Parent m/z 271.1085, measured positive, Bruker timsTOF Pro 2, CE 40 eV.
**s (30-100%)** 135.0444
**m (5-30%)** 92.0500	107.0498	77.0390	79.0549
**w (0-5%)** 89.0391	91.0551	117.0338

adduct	[M+H]+
formula	C15H14N2O3
fragments	135.0444 C8H7O2+; 107.0498 C7H7O+; 92.0500 C6H6N+; 79.0549 C6H7+; 77.0390 C6H5+
smiles	Cc1cccc(C(=O)NCc2cccc(C(=O)O)c2)n1
